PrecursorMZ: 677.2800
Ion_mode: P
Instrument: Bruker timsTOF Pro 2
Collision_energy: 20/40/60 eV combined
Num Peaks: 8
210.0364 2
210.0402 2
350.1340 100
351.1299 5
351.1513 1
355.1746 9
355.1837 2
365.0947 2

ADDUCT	[2M+Na]+
FORMULA	C15H17N7O2
FRAGMENTS	350.1340 C15H17N7NaO2+
GROUPS	urea; pyrazole; pyrimidine
NAME	1-[1-(3,5-dimethyl-1,2-oxazol-4-yl)ethyl]-3-[1-(pyrimidin-2-yl)-1H-pyrazol-4-yl]urea
SMILES	Cc1noc(C)c1C(C)NC(=O)Nc1cnn(-c2ncccn2)c1
